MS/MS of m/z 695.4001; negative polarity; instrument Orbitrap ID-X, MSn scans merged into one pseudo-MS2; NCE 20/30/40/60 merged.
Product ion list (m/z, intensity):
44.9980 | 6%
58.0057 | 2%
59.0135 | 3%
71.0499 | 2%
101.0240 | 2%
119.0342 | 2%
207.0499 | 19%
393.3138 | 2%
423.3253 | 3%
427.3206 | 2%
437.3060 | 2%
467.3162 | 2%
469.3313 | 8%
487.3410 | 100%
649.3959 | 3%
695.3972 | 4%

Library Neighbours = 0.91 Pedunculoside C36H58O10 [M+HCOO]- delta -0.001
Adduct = [M+HCOO]-
Neutral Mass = 650.4030
Formula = C36H58O10
Fragments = 487.3410 C30H47O5-; 469.3313 C30H45O4-; 207.0499 C7H11O7-; 59.0135 C2H3O2-; 44.9980 CHO2-
Class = Terpene glycosides
Smiles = CC1CCC2(C(=O)OC3OC(CO)C(O)C(O)C3O)CCC3(C)C(=CCC4C5(C)CC(O)C(O)C(C)(C)C5CCC43C)C2C1(C)O
Reported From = Rubus ellipticus, Rosa laevigata, Potentilla erecta, Combretum quadrangulare and 12 more
